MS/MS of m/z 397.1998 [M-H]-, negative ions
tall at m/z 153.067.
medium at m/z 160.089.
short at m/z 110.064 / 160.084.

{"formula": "C20H26N6O3", "fragments": "160.089 C9H10N3-, 153.067 C7H9N2O2-", "name": "N-(3-{2,4-dioxo-1,3-diazaspiro[4.4]nonan-3-yl}propyl)-1-(propan-2-yl)-1H-pyrazolo[3,4-b]pyridine-5-carboxamide", "smiles": "CC(C)n1ncc2cc(C(=O)NCCCN3C(=O)NC4(CCCC4)C3=O)cnc21", "instrument": "Bruker timsTOF Pro 2", "collision_energy": "60 eV", "ccs": "203.9"}
